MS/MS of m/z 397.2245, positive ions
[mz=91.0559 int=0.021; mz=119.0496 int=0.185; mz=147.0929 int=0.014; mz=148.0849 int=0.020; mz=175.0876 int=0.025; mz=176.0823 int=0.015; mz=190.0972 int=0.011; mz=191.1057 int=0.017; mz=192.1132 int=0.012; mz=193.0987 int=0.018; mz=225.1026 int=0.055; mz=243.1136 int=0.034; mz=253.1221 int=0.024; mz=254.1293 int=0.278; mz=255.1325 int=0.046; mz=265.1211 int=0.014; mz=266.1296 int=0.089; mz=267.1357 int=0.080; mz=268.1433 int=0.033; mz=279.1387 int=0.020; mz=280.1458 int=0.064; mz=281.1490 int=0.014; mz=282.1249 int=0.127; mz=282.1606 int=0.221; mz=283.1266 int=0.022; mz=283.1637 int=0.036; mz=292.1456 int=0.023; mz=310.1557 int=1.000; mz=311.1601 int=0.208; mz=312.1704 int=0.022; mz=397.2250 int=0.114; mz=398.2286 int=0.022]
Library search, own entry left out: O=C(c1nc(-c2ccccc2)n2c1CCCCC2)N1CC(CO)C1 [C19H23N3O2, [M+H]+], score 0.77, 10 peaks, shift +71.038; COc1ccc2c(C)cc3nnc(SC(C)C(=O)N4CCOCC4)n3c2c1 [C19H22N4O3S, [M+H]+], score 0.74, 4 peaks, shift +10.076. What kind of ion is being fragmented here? [M+H]+. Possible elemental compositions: C19H35ClF2N2S (-1.3 ppm), C22H28N4O3 (+2.7 ppm), C14H27F3N8O2 (-9.3 ppm); 63 CHNOPSFCl formulas within 10 ppm. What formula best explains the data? C22H28N4O3. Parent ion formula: C22H29N4O3+. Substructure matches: amide; tertiary amine; benzene ring; pyridine; morpholine. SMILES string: Cc1nc(N2CCOCC2)ccc1NC(=O)c1cccc(CN2CCOCC2)c1. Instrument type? Bruker timsTOF Pro 2. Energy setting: 40 eV. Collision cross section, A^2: 213.2.
